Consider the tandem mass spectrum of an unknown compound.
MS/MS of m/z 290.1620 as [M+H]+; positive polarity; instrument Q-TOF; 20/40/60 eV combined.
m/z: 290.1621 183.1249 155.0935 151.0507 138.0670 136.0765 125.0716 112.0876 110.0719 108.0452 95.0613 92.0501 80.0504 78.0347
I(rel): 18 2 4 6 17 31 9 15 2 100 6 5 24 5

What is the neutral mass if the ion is [M+H]+? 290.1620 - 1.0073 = 289.1547 Da.
Against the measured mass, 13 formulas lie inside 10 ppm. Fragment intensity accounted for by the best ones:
C11H20FN5O3 -1.0 ppm, 97%
C12H24N3O3P -2.8 ppm, 97%
C14H19N5O2 +2.9 ppm, 100%
C9H20ClN9 +5.9 ppm, 93%
C11H23N5O2S -8.7 ppm, 97%
C14H19N5O2 (+2.9 ppm, RDBE 8) gives the best fit to the product ions.
Top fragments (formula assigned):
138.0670 C6H8N3O+, loss of C8H12N2O
136.0765 C8H10NO+, loss of C6H10N4O
125.0716 C6H9N2O+, loss of C8H11N3O
112.0876 C5H10N3+, loss of C9H10N2O2
108.0452 C6H6NO+, loss of C8H14N4O
95.0613 C5H7N2+, loss of C9H13N3O2
80.0504 C5H6N+, loss of C9H14N4O2
Conclusion: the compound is CCOc1ncccc1CNC(=O)Nc1c(C)n[nH]c1C, formula C14H19N5O2.
